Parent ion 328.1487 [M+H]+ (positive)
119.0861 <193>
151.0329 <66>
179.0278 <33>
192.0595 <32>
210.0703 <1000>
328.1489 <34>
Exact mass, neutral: 327.1405. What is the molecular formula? C18H21N3OS. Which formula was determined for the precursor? C18H22N3OS+. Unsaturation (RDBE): 10. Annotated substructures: amide, benzene ring, imidazole, thiazole. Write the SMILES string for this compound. Cc1cn2cc(CC(=O)N(C)C(C)c3ccccc3C)nc2s1. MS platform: Bruker timsTOF Pro 2. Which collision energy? 20 eV. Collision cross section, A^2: 181.8.
